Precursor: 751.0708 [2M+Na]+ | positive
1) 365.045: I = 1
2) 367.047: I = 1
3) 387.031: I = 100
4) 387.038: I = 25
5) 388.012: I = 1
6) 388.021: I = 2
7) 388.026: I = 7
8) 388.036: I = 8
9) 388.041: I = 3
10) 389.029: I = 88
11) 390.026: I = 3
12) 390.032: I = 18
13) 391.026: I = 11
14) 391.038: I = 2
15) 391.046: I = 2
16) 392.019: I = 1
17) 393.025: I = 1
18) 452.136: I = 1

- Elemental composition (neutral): C14H18Cl2N2O3S
- Annotate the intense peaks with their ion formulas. 387.031 C14H18Cl2N2NaO3S+
- MS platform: Bruker timsTOF Pro 2
- CE: 40 eV
- Collision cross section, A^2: 257.1
